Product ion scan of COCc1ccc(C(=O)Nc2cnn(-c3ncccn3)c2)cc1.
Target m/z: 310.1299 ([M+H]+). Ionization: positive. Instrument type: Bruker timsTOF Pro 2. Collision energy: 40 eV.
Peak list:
MZ = [149.0601, 89.0392, 118.0416, 160.0622, 250.1091, 223.0974, 121.0660, 91.0547, 145.0729, 196.0874, 133.0490, 215.0827, 223.1267, 170.0708, 172.0744];
h = [100, 56, 13, 10, 6, 6, 5, 4, 4, 3, 3, 3, 3, 2, 2];
label = ["C9H9O2+", "C7H5+", "", "C7H6N5+", "C14H12N5+", "", "C8H9O+", "C7H7+", "", "", "", "C12H11N2O2+", "", "C10H8N3+", ""]
